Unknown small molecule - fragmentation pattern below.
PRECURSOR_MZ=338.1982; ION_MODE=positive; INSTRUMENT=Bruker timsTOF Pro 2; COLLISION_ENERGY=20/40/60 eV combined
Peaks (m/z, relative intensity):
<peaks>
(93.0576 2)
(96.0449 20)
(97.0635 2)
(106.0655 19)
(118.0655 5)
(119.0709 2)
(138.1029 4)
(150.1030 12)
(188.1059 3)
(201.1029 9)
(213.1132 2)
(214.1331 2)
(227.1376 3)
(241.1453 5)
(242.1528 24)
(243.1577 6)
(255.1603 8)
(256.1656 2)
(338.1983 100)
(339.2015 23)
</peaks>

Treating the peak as [M+H]+ leaves a neutral of 338.1982 - 1.0073 = 337.1909 Da.
Of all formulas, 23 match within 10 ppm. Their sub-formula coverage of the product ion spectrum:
C16H24FN5O2 -1.4 ppm, 67%
C19H23N5O +2.0 ppm, 75%
C16H27N5OS -8.0 ppm, 65%
The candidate C19H23N5O wins on explained fragment intensity; error +2.0 ppm, RDBE 11.
Fragment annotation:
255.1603 C15H19N4+, loss of C4H5NO
201.1029 C12H13N2O+, loss of C7H11N3
150.1030 C8H12N3+, loss of C11H12N2O
106.0655 C7H8N+, loss of C12H16N4O
96.0449 C5H6NO+, loss of C14H18N4
These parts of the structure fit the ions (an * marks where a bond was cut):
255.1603 *CNc1ccc(Cc2nnc3n2CCCCC3)cc1
201.1029 *Cc1ccc(NCc2cc(C)no2)cc1
150.1030 *Cc1nnc2n1CCCCC2
96.0449 *Cc1cc(C)no1
ID: Cc1cc(CNc2ccc(Cc3nnc4n3CCCCC4)cc2)on1  FORMULA: C19H23N5O
